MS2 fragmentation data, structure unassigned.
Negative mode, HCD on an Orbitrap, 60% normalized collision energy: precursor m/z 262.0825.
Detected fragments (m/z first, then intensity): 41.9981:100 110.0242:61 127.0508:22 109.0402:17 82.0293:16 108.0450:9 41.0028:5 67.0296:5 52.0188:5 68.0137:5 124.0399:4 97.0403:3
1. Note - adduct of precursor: [M-H]-
2. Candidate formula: C12H13N3O4
3. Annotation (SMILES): O=C1CCC(NC(=O)c2conc2C2CC2)C(=O)N1
4. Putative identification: 3-cyclopropyl-N-(2,6-dioxopiperidin-3-yl)-1,2-oxazole-4-carboxamide
